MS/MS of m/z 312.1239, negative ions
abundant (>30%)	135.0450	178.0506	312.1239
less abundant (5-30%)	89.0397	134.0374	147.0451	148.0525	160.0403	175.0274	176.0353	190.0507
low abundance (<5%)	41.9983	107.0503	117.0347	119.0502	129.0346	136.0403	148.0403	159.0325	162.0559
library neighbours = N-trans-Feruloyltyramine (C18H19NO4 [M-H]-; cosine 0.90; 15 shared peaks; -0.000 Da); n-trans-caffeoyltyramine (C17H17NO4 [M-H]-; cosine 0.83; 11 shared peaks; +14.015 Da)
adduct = [M-H]-
candidate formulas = C18H19NO4 (-0.7 ppm), C11H25ClN3O3P (-3.3 ppm), C19H20FNS (+3.6 ppm); 21 CHNOPSFCl formulas within 5 ppm
formula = C18H19NO4
fragments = 190.0507 C10H8NO3-; 178.0506 C9H8NO3-; 135.0450 C8H7O2-
class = Benzenoids / Phenols
smiles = COc1ccc(CCNC(=O)C=Cc2ccc(O)c(O)c2)cc1
name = N-Caffeoyl O-methyltyramine
instrument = Orbitrap ID-X, MSn scans merged into one pseudo-MS2
collision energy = stepped or merged NCE 20/40/45/60
